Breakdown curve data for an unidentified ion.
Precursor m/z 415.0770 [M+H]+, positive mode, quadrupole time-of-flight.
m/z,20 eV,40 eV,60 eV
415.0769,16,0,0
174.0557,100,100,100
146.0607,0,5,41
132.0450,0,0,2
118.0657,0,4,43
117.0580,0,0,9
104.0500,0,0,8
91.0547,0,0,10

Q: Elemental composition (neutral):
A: C19H19BrN4O2
Q: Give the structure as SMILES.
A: O=C1CCc2cc(C(=O)N3CCN(c4ccc(Br)cn4)CC3)ccc2N1
Q: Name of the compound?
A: 6-[4-(5-bromopyridin-2-yl)piperazine-1-carbonyl]-1,2,3,4-tetrahydroquinolin-2-one
